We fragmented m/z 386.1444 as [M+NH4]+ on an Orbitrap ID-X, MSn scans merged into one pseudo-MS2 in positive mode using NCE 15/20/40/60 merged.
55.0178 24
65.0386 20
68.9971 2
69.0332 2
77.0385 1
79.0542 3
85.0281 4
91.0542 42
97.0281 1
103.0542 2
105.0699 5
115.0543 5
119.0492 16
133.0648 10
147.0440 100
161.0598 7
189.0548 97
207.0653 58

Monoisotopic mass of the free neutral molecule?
368.1107
MolecularFormula:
C17H20O9
Note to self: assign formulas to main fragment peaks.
207.0653 C11H11O4+, 189.0548 C11H9O3+, 147.0440 C9H7O2+, 91.0542 C7H7+, 55.0178 C3H3O+
Hallmark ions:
91.0542 = benzyl/tropylium
Anyone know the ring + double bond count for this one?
8
Any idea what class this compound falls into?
Carbohydrates and carbohydrate conjugates
Annotation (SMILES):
O=C(O)CCc1cc2ccoc2cc1OC1OC(CO)C(O)C(O)C1O
Exam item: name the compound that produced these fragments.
Cnidioside A
From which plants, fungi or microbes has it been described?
Ruta graveolens
